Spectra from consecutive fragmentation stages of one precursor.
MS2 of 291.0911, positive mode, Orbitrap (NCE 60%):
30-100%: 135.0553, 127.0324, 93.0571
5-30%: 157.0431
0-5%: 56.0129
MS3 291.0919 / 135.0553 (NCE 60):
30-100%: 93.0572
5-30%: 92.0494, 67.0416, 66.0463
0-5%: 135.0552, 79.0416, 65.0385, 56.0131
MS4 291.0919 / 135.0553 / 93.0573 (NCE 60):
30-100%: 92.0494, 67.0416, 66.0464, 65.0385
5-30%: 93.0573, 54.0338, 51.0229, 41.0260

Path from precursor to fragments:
C13H15N4O2S+, minus C6H8N2OS gives C7H7N2O+, minus CNO gives C6H7N+
1. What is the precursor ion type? [M+H]+
2. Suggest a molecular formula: C13H14N4O2S
3. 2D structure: O=C(NCc1cccnc1)Nc1nc2c(s1)COCC2
